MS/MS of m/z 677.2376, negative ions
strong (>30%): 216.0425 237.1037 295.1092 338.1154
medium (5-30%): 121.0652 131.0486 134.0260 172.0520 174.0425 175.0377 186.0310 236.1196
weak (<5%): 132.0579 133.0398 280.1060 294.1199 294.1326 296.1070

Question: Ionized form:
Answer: [2M-H]-
Question: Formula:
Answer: C18H17N3O4
Question: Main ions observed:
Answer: 338.1154 C18H16N3O4-, 216.0425 C10H6N3O3-, 172.0520 C9H6N3O-, 131.0486 C9H7O-, 121.0652 C8H9O-
Question: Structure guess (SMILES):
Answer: Cc1ccc(C)c(OCC(=O)Nc2cccc(-c3noc(=O)[nH]3)c2)c1
Question: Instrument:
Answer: Bruker timsTOF Pro 2
Question: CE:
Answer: 60 eV
Question: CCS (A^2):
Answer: 263.8
